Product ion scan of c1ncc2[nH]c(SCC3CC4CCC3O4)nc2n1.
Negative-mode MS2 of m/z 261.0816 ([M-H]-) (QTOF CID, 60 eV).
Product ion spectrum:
mid [5-30%] at m/z 90.010, 92.026, 117.020, 119.036, 121.981.
high [above 30% of base peak] at m/z 95.979, 122.989, 148.993, 150.001.
